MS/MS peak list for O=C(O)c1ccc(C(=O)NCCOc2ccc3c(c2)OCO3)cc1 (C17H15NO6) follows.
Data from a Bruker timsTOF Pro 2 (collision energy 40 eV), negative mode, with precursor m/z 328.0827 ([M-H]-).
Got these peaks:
peakList = [(137.025,100),(108.021,75),(109.029,65),(135.009,39),(146.061,38),(136.017,36),(93.034,20),(107.014,7),(123.009,6),(91.019,4),(95.013,3),(197.063,2)]
Ion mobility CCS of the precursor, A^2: 188.1
